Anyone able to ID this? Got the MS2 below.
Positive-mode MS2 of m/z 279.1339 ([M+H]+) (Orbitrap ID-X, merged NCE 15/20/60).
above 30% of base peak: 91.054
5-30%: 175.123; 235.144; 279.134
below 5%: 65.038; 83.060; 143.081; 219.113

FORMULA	C14H18N2O4
GROUPS	ester; methoxy; secondary amine; carbamate; benzene ring; piperazine
SMILES	COC(=O)C1CNCCN1C(=O)OCc1ccccc1
